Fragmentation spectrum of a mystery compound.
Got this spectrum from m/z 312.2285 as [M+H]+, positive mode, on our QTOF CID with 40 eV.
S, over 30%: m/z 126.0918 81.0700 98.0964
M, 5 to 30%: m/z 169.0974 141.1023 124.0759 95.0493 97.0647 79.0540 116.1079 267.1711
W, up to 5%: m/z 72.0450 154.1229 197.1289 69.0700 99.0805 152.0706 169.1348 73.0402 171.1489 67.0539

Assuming [M+H]+, subtracting the adduct gives 312.2285 - 1.0073 = 311.2212 Da for the neutral.
Entry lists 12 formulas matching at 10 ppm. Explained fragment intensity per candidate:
C16H29N3O3 +1.1 ppm, 100%
C9H29N9OS -1.1 ppm, 29%
C12H25N9O +9.7 ppm, 98%
m/z 267.1711 unexplained by C12H25N9O; explained by C16H29N3O3 as C14H23N2O3+.
Looks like C16H29N3O3 is the answer: fragments fit, +1.1 ppm, RDBE 4.
The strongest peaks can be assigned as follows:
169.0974 C8H13N2O2+, loss of C8H17NO
141.1023 C7H13N2O+, loss of C9H17NO2
126.0918 C7H12NO+, loss of C9H18N2O2
124.0759 C7H10NO+, loss of C9H20N2O2
98.0964 C6H12N+, loss of C10H18N2O3
95.0493 C6H7O+, loss of C10H23N3O2
81.0700 C6H9+, loss of C10H21N3O3
What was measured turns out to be C(NC(=O)NC1(CO)CCCC1)C1(C(=O)N(C)C)CCCC1, i.e. C16H29N3O3.
